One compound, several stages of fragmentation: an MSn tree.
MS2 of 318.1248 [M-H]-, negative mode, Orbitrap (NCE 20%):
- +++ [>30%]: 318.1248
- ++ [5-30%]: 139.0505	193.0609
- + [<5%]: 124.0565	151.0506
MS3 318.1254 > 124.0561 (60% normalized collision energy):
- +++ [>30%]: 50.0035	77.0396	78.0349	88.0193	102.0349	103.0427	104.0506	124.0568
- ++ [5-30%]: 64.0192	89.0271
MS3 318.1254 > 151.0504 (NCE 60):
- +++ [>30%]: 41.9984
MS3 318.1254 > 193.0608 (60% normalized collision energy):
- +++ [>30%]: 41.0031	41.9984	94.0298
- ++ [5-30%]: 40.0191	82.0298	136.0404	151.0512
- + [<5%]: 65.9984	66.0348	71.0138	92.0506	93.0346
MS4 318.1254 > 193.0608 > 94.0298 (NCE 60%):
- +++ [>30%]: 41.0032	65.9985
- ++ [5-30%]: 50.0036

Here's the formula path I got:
C16H17FN3O3- -(C9H10N2O3)-> C7H7FN-
C16H17FN3O3- -(C9H10FNO)-> C7H7N2O2-
C16H17FN3O3- -(C7H8FN)-> C9H9N2O3-
Question: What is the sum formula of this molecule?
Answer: C16H18FN3O3
Question: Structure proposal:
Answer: Cc1ccc(NC(=O)CCc2c(C)[nH]c(=O)n(C)c2=O)cc1F
